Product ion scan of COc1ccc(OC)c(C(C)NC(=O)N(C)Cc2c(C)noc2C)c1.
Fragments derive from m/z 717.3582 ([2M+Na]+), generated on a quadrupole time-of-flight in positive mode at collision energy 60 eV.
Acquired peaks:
30-100%: m/z 370.1746 [C18H25N3NaO4+]
5-30%: m/z 243.1144
0-5%: m/z 165.0914 [C10H13O2+] 340.1281
CCS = 255.8
